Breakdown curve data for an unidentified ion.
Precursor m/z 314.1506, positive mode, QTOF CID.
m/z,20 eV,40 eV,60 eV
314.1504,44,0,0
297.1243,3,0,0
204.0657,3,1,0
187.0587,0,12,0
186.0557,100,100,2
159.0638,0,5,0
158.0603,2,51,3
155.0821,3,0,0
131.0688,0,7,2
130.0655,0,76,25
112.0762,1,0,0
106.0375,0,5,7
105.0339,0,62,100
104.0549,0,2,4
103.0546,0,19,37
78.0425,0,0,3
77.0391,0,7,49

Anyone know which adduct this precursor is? [M+H]+. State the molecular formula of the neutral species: C17H19N3O3. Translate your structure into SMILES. C1C(C(N)=O)C(C)CN1C(=O)c1nc(C)oc1-c1ccccc1. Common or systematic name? (3S,4S)-4-methyl-1-(2-methyl-5-phenyl-1,3-oxazole-4-carbonyl)pyrrolidine-3-carboxamide.
